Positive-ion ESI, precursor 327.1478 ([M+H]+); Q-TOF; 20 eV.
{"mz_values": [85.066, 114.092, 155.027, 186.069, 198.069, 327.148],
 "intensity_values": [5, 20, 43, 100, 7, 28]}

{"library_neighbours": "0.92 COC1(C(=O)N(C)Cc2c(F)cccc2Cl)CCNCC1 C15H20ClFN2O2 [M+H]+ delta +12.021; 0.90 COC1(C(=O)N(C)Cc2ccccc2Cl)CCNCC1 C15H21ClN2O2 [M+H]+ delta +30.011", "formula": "C16H23ClN2O3", "precursor_ion": "C16H24ClN2O3+", "smiles": "COc1ccc(Cl)cc1CN(C)C(=O)C1(OC)CCNCC1", "name": "N-[(5-chloro-2-methoxyphenyl)methyl]-4-methoxy-N-methylpiperidine-4-carboxamide"}
